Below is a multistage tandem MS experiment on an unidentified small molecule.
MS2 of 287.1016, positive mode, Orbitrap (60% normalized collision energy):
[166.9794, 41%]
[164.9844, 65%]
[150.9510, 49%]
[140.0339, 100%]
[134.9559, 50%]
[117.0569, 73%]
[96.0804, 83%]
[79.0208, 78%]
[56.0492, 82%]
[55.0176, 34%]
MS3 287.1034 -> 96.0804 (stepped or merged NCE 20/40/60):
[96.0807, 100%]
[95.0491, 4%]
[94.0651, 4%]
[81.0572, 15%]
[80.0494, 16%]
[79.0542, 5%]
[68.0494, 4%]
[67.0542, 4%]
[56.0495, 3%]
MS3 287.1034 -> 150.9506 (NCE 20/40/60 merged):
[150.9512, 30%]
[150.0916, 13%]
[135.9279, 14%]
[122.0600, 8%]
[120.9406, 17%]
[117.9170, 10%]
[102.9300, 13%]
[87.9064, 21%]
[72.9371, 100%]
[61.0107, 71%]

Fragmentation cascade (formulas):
C15H15N2O4+ -(C9H5NO4)-> C6H10N+
ADDUCT: [M+H-H2O]+
FORMULA: C15H16N2O5
SMILES: CCOc1ccc(NC(=O)CCc2ocnc2C(=O)O)cc1
